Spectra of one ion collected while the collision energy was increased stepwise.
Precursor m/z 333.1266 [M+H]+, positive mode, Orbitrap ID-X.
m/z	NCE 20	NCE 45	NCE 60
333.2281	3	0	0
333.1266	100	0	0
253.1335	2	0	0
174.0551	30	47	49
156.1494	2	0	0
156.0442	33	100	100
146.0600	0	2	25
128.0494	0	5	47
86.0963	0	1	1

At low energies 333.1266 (C17H21N2O3S+) dominates the spectrum; 156.0442 (C10H6NO+) does so at high energies.
Which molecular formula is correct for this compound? C17H20N2O3S
Best-matching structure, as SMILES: CS(=O)(=O)C1CCCN(C(=O)c2cccc3cccnc23)CC1
